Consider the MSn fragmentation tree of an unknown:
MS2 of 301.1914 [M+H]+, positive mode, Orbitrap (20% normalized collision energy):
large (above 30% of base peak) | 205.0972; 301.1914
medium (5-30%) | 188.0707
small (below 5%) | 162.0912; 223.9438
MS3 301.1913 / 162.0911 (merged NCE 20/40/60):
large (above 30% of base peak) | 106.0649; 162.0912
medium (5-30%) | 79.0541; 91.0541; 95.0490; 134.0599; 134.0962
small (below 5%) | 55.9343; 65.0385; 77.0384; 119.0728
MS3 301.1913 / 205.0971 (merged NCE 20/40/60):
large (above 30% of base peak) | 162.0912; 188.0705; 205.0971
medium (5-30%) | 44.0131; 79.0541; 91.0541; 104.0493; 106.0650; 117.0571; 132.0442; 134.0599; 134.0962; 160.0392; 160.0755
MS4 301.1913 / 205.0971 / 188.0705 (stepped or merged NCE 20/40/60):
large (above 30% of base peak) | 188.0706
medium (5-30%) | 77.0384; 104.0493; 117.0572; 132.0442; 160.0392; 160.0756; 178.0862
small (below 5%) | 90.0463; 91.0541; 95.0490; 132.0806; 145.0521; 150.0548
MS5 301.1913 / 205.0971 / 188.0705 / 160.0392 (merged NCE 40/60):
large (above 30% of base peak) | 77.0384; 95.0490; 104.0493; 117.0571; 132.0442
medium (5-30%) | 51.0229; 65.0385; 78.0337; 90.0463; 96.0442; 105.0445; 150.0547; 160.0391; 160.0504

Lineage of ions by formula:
C18H25N2O2+, minus C8H13NO gives C10H12NO+
C18H25N2O2+, minus C7H12 gives C11H13N2O2+, minus H3N gives C11H10NO2+, minus C2H4 gives C9H6NO2+
formula: C18H24N2O2
smiles: CCN1C(=O)Cc2cc(C(=O)NC3CCCCCC3)ccc21
name: N-CYCLOHEPTYL-1-ETHYL-2-OXO-2,3-DIHYDRO-1H-INDOLE-5-CARBOXAMIDE
